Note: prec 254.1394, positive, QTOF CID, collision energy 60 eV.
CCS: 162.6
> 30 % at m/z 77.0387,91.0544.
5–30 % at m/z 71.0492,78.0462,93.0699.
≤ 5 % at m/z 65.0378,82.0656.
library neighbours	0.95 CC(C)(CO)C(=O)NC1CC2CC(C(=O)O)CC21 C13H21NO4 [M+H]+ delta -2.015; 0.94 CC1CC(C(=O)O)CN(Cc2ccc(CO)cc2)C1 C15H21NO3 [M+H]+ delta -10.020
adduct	[M+H]+
candidate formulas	C14H15N5 (-2.5 ppm), C13H19NO4 (+2.8 ppm), C8H20ClN5O2 (+6.2 ppm), C14H20FNS (+8.2 ppm); 10 CHNOPSFCl formulas within 10 ppm
formula	C13H19NO4
fragments	93.0699 C7H9+; 91.0544 C7H7+; 78.0462 C6H6+; 77.0387 C6H5+; 71.0492 C4H7O+
smiles	O=C(O)C1CC2CC(NC(=O)C3CCCO3)C2C1
